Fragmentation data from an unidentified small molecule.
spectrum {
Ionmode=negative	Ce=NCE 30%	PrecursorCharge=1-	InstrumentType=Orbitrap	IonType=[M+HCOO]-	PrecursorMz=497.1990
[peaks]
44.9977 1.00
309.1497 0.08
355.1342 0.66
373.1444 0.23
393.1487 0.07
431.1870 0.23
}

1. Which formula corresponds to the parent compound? C24H30F2O6
2. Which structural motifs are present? ketone; alcohol; steroid-type tetracycle
3. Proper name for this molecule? Fluocinolone acetonide
4. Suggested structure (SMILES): CC1(C)OC2CC3C4CC(F)C5=CC(=O)C=CC5(C)C4(F)C(O)CC3(C)C2(C(=O)CO)O1
